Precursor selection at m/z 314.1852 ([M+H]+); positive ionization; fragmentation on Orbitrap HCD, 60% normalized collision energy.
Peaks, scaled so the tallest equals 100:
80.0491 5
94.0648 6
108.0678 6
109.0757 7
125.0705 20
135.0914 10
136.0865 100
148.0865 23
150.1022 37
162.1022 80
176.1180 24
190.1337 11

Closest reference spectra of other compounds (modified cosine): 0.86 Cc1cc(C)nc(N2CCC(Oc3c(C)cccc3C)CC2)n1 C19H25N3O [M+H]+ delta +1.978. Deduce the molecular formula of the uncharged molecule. C18H23N3O2. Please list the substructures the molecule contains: methoxy, benzene ring, piperidine, pyrimidine. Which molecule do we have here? 2-[4-(4-methoxyphenoxy)piperidin-1-yl]-4,5-dimethylpyrimidine. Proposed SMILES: Cc1cnc(N2CCC(Oc3ccc(OC)cc3)CC2)nc1C.
